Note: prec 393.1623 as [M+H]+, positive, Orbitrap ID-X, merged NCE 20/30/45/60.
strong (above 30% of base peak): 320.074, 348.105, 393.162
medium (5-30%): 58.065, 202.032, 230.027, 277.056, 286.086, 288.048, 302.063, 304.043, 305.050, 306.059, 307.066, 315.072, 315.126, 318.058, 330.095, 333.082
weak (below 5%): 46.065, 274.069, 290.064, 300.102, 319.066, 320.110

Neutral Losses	C2H7N (dimethylamine or ethylamine) to 348.105
Formula	C23H24N2O2S
Groups	phenol, tertiary amine, benzene ring, pyridine, thiophene
Smiles	c1c(O)c(-c2ccc(C(C)CN(C)C)cc2)c2c([nH]c(=O)c3sccc32)c1C
